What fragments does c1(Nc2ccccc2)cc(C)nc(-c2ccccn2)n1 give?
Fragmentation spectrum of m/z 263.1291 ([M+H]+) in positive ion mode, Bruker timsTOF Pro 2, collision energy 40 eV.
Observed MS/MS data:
strong (>30%): 142.066 263.130 [C16H15N4+] 105.045 118.066
medium (5-30%): 159.092 77.039 [C6H5+] 91.055 78.036 [C5H4N+]
weak (<5%): 117.058 181.077 145.076 170.072 [C10H8N3+]
